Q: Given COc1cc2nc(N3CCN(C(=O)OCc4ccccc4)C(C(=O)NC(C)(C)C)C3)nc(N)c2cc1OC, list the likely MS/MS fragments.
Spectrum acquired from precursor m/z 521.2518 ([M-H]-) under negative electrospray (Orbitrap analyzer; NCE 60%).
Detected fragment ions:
111.020 (23) 167.082 (100) [C8H11N2O2-] 215.057 (10) [C10H7N4O2-] 217.073 (2) [C10H9N4O2-] 230.081 (5)
